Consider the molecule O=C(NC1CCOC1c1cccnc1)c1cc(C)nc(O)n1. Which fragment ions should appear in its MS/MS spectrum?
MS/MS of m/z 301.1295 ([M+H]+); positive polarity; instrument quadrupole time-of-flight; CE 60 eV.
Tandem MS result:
(77.0392 30.0) (C6H5+)
(78.0345 36.9) (C5H4N+)
(80.0502 34.6) (C5H6N+)
(91.0546 37.1)
(92.0501 100.0) (C6H6N+)
(93.0576 77.8) (C6H7N+)
(94.0650 47.2) (C6H8N+)
(108.0453 56.2) (C6H6NO+)
(109.0402 95.0) (C5H5N2O+)
(110.0608 24.5) (C6H8NO+)
(117.0583 38.4) (C8H7N+)
(118.0656 79.7) (C8H8N+)
(120.0446 31.9) (C7H6NO+)
(120.0817 60.9) (C8H10N+)
(130.0655 85.4) (C9H8N+)
(147.0558 28.0) (C8H7N2O+)
(148.0770 25.2) (C9H10NO+)
(159.0558 63.9) (C9H7N2O+)
(161.0713 34.1) (C9H9N2O+)
(191.0825 34.7) (C10H11N2O2+)
